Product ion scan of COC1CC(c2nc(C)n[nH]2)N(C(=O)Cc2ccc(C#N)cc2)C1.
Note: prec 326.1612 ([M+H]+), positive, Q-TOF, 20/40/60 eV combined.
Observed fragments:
# Strong [>30%]
84.057 [C3H6N3+],116.050 [C8H6N+],134.072 [C7H8N3+],183.125 [C8H15N4O+],217.098 [C12H13N2O2+],326.162 [C17H20N5O2+]
# Medium [5-30%]
74.061 [C3H8NO+],89.040 [C7H5+],100.077 [C5H10NO+],110.072 [C5H8N3+],151.099 [C7H11N4+],294.136 [C16H16N5O+]
# Weak [<5%]
68.051 [C4H6N+],78.035 [C5H4N+],308.151 [C17H18N5O+]
CCS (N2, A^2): 182.4
